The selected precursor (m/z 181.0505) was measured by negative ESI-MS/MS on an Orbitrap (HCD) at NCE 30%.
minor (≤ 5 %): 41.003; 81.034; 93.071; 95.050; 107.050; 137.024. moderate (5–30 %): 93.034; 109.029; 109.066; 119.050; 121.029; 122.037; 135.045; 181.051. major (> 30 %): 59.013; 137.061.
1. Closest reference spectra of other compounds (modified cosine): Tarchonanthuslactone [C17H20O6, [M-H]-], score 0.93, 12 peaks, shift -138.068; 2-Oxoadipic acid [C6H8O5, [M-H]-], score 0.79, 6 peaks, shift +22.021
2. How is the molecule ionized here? [M-H]-
3. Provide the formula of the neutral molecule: C9H10O4
4. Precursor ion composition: C9H9O4-
5. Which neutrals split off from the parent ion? CO2 (carbon dioxide) to 137.061; C2H4O2 (acetic acid) to 121.029
6. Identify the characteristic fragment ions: 59.013 = acetate or sugar cross-ring ion
7. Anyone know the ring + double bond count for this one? 5
8. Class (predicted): Phenylpropanoic acids
9. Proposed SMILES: O=C(O)CCc1ccc(O)c(O)c1
10. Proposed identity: Dihydrocaffeic acid
